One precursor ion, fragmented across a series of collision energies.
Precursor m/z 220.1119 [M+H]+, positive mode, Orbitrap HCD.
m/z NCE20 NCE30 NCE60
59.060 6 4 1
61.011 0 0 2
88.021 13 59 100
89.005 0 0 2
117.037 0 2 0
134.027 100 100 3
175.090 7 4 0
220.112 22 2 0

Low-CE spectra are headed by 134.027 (C4H8NO2S+); high-CE spectra are headed by 88.021 (C3H6NS+).
Q: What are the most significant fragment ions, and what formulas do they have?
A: 134.027 C4H8NO2S+, 88.021 C3H6NS+
Q: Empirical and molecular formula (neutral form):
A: C8H17N3O2S
Q: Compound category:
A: Carboxylic acids and derivatives
Q: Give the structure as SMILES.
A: CC(N)=NCCSCCC(N)C(=O)O
Q: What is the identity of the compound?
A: (2S)-2-amino-4-[2-(ethanimidoylamino)ethylsulfanyl]butanoic acid
